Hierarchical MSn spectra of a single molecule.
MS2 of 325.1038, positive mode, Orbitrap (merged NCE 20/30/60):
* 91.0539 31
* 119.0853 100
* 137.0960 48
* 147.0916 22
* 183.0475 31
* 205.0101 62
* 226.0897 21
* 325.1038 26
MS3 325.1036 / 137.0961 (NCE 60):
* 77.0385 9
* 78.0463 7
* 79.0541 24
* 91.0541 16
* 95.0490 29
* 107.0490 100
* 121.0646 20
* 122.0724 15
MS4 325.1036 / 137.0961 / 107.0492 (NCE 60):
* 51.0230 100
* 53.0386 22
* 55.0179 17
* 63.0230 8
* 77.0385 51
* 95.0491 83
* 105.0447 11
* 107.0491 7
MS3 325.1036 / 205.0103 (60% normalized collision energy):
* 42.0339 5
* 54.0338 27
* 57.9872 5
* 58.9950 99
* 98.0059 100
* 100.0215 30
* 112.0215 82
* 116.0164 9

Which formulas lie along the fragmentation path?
C15H21N2O2S2+, minus C9H12 gives C6H9N2O2S2+
Q: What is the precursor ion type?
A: [M+H]+
Q: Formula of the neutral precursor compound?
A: C15H20N2O2S2
Q: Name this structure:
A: N,2,4,6-tetramethyl-N-[2-(1,3-thiazol-2-yl)ethyl]benzene-1-sulfonamide
Q: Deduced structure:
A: O=S(=O)(c1c(C)cc(C)cc1C)N(C)CCc1nccs1
